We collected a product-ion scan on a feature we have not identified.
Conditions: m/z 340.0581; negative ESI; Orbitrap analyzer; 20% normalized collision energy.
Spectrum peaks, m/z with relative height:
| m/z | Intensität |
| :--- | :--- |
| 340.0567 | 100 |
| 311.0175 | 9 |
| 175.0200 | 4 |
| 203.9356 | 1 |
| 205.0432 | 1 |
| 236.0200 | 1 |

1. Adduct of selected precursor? [M-H]-
2. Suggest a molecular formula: C17H15N3OS2
3. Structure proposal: CCSc1ccc(C(=O)Nc2nc(-c3cccnc3)cs2)cc1
